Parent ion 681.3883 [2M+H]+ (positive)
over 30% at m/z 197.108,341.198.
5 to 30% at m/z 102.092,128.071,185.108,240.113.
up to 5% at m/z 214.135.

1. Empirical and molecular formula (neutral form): C19H24N4O2
2. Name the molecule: N-{[4-(3-cyclopropyl-1H-pyrazol-1-yl)phenyl]methyl}-2-(hydroxymethyl)pyrrolidine-1-carboxamide
3. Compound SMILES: O=C(NCc1ccc(-n2ccc(C3CC3)n2)cc1)N1CCCC1CO
4. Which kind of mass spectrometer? Bruker timsTOF Pro 2
5. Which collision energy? stepped 20/40/60 eV
6. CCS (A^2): 251.6
